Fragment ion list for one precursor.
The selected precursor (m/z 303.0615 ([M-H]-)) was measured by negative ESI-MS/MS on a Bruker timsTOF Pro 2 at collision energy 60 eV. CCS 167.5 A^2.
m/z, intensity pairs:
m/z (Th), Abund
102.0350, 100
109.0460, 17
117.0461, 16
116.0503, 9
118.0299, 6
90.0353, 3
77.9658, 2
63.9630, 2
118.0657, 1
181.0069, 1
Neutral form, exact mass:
304.0682
Which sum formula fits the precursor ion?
C15H12FN2O2S-
Major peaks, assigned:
116.0503 C8H6N-; 109.0460 C7H6F-; 102.0350 C7H4N-
Annotation, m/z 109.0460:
C7H6F-
Loss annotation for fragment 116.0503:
C7H6FNO2S
Which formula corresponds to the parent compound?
C15H13FN2O2S
In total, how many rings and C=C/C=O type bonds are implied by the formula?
10
Functional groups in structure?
nitrile; sulfonamide; benzene ring; aryl fluoride
What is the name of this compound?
3-cyano-N-[2-(2-fluorophenyl)ethyl]benzene-1-sulfonamide
Proposed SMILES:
N#Cc1cccc(S(=O)(=O)NCCc2ccccc2F)c1
